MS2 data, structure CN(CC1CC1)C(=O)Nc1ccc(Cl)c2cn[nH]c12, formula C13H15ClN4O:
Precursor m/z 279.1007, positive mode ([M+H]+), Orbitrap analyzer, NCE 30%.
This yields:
>30%	44.0494	55.0541	86.0962	168.0322	180.0323	194.0114	225.0537
5-30%	84.0806	112.0755	166.0164	167.0245	206.0115	207.0432	222.0792	248.0587	279.1005
<5%	55.0177	187.1105	218.0482	220.0268
